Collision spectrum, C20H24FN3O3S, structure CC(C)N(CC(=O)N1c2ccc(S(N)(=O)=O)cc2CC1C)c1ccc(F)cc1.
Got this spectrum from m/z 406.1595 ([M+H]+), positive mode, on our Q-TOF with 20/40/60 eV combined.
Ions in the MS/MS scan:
(95.030, 25) (C6H4F+)|(96.038, 43)|(97.046, 36) (C6H6F+)|(124.057, 1000) (C7H7FN+)|(166.104, 676) (C10H13FN+)|(213.070, 61)|(364.113, 39) (C17H19FN3O3S+)|(406.160, 401) (C20H25FN3O3S+)
CCS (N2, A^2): 203.6
